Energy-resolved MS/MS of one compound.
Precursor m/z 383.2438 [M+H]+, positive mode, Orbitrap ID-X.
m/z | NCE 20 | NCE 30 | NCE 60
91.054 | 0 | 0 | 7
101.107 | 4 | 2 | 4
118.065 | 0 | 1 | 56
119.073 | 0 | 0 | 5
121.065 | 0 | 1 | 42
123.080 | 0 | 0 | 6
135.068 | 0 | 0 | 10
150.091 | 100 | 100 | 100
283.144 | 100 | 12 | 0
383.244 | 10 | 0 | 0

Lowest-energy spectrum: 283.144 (C17H19N2O2+) on top. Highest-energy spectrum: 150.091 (C9H12NO+) on top.
Candidate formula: C22H30N4O2. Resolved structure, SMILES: c1cc(C(CNC(=O)Nc2cccc(C)c2)N2CCN(C)CC2)ccc1OC.
